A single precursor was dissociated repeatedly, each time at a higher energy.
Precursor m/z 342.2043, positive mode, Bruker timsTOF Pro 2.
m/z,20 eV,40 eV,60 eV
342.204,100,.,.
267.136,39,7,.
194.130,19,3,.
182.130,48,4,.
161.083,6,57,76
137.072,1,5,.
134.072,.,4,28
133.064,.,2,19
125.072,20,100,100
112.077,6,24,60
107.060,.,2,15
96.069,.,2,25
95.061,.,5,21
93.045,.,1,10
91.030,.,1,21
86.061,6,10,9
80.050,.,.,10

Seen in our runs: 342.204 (C17H24N7O+) tops the low-energy scan, 125.072 (C6H9N2O+) tops the high-energy scan.
1. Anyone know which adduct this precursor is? [M+H]+
2. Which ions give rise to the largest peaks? 267.136 C14H15N6+, 194.130 C10H16N3O+, 182.130 C9H16N3O+, 161.083 C8H9N4+, 134.072 C7H8N3+, 125.072 C6H9N2O+, 112.077 C6H10NO+, 107.060 C6H7N2+
3. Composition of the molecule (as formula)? C17H23N7O
4. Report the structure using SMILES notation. Cc1nnc(NCC2OCCN(C)C2c2ccnn2C)c(C#N)c1C
